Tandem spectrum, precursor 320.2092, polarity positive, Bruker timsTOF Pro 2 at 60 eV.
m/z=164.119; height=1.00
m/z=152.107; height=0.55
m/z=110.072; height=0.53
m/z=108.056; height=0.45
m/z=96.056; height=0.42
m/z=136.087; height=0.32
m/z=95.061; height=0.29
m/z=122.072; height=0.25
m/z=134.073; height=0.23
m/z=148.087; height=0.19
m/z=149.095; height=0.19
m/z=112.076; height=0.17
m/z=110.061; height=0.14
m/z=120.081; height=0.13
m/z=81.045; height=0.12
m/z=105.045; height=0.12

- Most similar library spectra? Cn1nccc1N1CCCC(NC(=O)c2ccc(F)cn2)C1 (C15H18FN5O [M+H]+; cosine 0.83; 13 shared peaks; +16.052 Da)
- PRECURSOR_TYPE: [M+H]+
- What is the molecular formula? C16H25N5O2
- Can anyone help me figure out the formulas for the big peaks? 164.119 C9H14N3+, 152.107 C9H14NO+, 110.072 C5H8N3+, 108.056 C5H6N3+, 96.056 C4H6N3+
- Structure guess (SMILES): Cn1nccc1N1CCCC(NC(=O)C2(C)CCC(=O)NC2)C1
